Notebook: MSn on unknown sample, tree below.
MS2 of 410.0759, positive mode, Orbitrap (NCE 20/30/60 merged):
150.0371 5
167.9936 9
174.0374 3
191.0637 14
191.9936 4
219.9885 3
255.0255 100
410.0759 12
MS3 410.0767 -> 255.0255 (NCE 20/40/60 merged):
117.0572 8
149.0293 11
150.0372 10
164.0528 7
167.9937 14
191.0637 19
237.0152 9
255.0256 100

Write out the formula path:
C18H21ClN3O2S2+ -(C8H10ClN)-> C10H11N2O2S2+
Q: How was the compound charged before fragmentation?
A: [M+H]+
Q: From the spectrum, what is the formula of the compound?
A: C18H20ClN3O2S2
Q: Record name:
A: N-[2-(4-CHLOROPHENYL)ETHYL]-2,5-DIMETHYL-4-(3-METHYL-1H-PYRAZOL-5-YL)THIOPHENE-3-SULFONAMIDE
Q: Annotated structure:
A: Cc1cc(-c2c(C)sc(C)c2S(=O)(=O)NCCc2ccc(Cl)cc2)n[nH]1
